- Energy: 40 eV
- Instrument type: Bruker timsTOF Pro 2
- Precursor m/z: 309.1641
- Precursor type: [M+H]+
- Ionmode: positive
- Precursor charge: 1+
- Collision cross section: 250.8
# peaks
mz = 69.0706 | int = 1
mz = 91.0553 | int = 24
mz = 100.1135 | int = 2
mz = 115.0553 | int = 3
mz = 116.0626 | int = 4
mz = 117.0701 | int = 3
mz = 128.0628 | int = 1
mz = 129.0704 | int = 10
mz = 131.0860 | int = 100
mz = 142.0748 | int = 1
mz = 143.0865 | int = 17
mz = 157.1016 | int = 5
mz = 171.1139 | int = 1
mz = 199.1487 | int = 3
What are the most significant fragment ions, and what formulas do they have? 131.0860 C10H11+, 129.0704 C10H9+, 91.0553 C7H7+
Informative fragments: 91.0553 = benzyl/tropylium
Candidate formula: C16H24N2O2S
Structure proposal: CC(C1CC1)N(C)S(=O)(=O)NC1CCc2ccccc2C1
